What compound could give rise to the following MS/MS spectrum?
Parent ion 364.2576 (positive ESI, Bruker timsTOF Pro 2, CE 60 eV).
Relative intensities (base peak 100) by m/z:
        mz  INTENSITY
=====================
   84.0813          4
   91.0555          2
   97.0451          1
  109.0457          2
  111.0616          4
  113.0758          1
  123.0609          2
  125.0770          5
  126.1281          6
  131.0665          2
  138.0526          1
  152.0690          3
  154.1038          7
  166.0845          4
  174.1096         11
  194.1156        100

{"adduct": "[M+H]+", "neutral_mass": "363.2497", "precursor_ion": "C18H33F3N3O+", "fragments": "194.1156 C9H15F3N+; 174.1096 C9H14F2N+; 126.1281 C8H16N+", "diagnostic_ions": "84.0813 = tetrahydropyridinium (piperidine type)", "formula": "C18H32F3N3O", "rdbe": "3", "groups": "amide; tertiary amine; piperidine; trifluoromethyl", "smiles": "CC(C)N1CCC(NC(=O)CN2CCC(C(F)(F)F)C(C)(C)C2)CC1", "name": "2-[3,3-dimethyl-4-(trifluoromethyl)piperidin-1-yl]-N-[1-(propan-2-yl)piperidin-4-yl]acetamide"}
